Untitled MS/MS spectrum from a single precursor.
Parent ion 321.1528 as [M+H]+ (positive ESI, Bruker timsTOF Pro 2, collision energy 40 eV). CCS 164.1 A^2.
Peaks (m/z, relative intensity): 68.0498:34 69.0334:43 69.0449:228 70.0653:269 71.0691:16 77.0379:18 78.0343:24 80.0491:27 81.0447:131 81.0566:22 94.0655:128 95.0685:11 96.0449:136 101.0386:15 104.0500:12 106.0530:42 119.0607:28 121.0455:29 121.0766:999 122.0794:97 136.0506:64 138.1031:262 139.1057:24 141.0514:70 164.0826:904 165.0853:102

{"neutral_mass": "320.1449", "precursor_ion": "C16H19F2N4O+", "fragments": "164.0826 C8H10N3O+; 138.1031 C7H12N3+; 96.0449 C5H6NO+; 70.0653 C4H8N+; 69.0449 C3H5N2+", "diagnostic_ions": "70.0653 = pyrrolinium (proline/pyrrolidine immonium)", "formula": "C16H18F2N4O", "rdbe": "9", "groups": "urea, benzene ring, pyrrolidine, pyrazole, aryl fluoride", "smiles": "Fc1ccc(F)cc1CCNC(=O)N1CCC(n2cccn2)C1"}
